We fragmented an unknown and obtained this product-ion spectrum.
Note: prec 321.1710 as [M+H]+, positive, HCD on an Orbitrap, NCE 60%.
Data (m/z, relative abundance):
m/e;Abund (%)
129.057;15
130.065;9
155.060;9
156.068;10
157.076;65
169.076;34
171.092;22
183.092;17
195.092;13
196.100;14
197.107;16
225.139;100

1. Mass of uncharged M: 320.1637
2. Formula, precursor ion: C19H21N4O+
3. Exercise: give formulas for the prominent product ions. 225.139 C15H17N2+; 183.092 C12H11N2+; 171.092 C11H11N2+; 169.076 C11H9N2+; 157.076 C10H9N2+
4. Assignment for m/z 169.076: C11H9N2+
5. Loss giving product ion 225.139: C4H4N2O
6. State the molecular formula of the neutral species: C19H20N4O
7. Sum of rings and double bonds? 12
8. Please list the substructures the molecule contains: benzene ring, pyridine, piperidine
9. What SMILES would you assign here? c1ccc2c(N3CCC(COc4cnccn4)CC3)ccnc2c1
